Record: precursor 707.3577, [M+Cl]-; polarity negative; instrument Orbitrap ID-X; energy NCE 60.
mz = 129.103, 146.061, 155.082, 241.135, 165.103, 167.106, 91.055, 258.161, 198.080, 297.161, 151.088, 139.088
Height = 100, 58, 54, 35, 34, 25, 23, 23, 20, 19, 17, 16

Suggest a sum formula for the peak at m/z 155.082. C7H11N2O2-. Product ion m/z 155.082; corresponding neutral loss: C32H41ClN2O4. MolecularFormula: C39H52N4O6. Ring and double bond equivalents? 16. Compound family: Peptidomimetics / Hybrid peptides. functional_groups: amide; alcohol; carbamate; benzene ring. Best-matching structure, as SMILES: CC(C)CC(NC(=O)C(Cc1ccccc1)CC(O)C(Cc1ccccc1)NC(=O)OC(C)(C)C)C(=O)NC(Cc1ccccc1)C(N)=O.
